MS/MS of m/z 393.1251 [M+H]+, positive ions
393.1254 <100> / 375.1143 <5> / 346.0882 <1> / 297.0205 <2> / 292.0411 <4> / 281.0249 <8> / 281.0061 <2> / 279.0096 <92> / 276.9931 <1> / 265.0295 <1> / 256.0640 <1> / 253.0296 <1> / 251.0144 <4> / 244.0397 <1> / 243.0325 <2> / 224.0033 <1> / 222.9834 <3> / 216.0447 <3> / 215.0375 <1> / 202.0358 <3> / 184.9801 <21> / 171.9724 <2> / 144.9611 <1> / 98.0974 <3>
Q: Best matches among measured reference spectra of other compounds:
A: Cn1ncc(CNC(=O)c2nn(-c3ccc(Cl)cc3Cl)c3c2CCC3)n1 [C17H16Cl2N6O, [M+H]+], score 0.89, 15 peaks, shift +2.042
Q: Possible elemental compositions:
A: C19H22Cl2N4O (+1.9 ppm), C13H24Cl2F2N4O3 (-3.9 ppm), C15H26ClN4O2PS (-6.2 ppm); 161 CHNOPSFCl formulas within 10 ppm
Q: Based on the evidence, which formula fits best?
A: C19H22Cl2N4O
Q: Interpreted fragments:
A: 375.1143 C19H21Cl2N4+, 292.0411 C14H12Cl2N3+, 281.0249 C13H11Cl2N2O+, 279.0096 C13H9Cl2N2O+, 251.0144 C12H9Cl2N2+
Q: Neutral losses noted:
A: H2O (water) to 375.1143
Q: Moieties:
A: amide; primary amine; benzene ring; pyrrolidine; pyrazole; aryl chloride
Q: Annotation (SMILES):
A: Clc1cc(Cl)ccc1-n1nc(C(=O)N2CCC(C)(CN)C2)c2c1CCC2
Q: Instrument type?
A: Bruker timsTOF Pro 2
Q: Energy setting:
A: 20/40/60 eV combined
Q: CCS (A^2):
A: 194.8
